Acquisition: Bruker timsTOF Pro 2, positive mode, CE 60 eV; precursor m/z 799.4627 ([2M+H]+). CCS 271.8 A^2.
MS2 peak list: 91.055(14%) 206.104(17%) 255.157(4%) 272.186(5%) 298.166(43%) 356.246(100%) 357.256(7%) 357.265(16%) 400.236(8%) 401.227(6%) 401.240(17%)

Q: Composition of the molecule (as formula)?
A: C21H29N5O3
Q: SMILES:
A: c1cccc(COC(=O)NCc2nc(C3CCN(C(=O)C(C)(C)C)CC3)n[nH]2)c1
